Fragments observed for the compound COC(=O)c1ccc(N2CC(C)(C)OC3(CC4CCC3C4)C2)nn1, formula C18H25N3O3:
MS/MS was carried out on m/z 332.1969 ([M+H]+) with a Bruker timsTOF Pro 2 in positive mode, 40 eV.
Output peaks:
over 30%: 272.165, 300.171 [C17H22N3O2+]
5 to 30%: 77.039 [C6H5+], 79.055 [C6H7+], 91.055 [C7H7+], 93.070 [C7H9+], 107.086 [C8H11+], 148.076, 208.108 [C10H14N3O2+], 244.170, 314.187 [C18H24N3O2+], 332.198 [C18H26N3O3+]
Collision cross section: 182.0
